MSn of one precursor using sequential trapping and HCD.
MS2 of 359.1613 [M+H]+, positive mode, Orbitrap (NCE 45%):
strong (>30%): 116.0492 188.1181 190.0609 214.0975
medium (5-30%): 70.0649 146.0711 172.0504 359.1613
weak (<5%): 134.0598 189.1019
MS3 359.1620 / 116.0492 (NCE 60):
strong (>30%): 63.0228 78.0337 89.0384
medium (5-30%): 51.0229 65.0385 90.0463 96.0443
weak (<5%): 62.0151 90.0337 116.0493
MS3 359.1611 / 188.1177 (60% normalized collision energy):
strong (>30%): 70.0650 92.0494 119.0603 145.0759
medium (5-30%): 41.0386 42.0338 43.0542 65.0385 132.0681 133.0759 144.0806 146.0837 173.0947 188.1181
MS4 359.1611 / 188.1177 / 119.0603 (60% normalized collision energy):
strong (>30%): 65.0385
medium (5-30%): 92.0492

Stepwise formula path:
C20H19N6O+, minus C9H5N3O gives C11H14N3+
Question: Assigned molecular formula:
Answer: C20H18N6O
Question: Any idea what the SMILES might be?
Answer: Cc1ncn(-c2ccc(NC(=O)c3cc(-c4ccccn4)n[nH]3)cc2)c1C
